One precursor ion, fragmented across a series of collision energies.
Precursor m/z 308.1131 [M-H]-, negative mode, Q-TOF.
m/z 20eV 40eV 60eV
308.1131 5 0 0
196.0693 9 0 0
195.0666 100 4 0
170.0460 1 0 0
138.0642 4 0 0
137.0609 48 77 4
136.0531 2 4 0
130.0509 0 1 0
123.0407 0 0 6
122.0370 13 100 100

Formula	C15H19NO6
Smiles	COc1cc(C)ccc1OCC(=O)N1CCOCC1C(=O)O
Name	4-[2-(2-methoxy-4-methylphenoxy)acetyl]morpholine-3-carboxylic acid
